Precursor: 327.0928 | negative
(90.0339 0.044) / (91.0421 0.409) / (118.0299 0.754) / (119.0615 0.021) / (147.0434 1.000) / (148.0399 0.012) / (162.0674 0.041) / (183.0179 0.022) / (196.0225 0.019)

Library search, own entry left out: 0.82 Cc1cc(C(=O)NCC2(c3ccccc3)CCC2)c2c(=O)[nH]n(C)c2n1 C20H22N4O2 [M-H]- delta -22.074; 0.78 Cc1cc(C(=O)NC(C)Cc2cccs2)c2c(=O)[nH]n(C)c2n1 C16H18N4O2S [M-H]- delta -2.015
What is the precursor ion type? [M-H]-
From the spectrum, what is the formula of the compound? C16H16N4O2S
Identify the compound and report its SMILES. Cc1cc(C(=O)N2CCc3sccc3C2)c2c(=O)[nH]n(C)c2n1
Instrument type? Bruker timsTOF Pro 2
Which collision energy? 60 eV
Collision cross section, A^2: 181.4
